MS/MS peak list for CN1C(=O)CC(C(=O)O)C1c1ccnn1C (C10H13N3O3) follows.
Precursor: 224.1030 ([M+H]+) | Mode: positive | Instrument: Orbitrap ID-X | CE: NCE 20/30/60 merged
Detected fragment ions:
42.034 7
56.049 6
58.028 5
70.065 37
80.049 6
83.060 61
94.065 8
95.012 6
119.060 8
121.076 24
142.050 10
147.055 9
149.071 11
165.066 8
178.097 16
180.113 10
206.092 26
224.103 100
